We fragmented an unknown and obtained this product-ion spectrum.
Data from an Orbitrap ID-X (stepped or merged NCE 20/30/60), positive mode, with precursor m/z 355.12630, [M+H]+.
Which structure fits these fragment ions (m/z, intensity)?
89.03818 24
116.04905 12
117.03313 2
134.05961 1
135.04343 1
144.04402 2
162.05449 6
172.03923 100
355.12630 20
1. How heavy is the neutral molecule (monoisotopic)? 354.1191
2. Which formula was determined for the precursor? C17H18F3N2O3+
3. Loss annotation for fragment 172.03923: C7H12F3NO
4. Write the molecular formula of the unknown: C17H17F3N2O3
5. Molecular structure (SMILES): O=C(c1ccc(-c2cnco2)cc1)N1CCCC(O)(C(F)(F)F)CC1
